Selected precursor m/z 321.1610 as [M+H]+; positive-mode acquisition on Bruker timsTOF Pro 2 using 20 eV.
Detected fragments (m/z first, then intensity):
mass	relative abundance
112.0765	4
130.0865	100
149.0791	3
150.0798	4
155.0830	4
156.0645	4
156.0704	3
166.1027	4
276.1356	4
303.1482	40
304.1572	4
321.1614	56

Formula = C17H21FN2O3
Smiles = O=C(O)C1CCCN(C(=O)NC2CC(c3cccc(F)c3)C2)C1
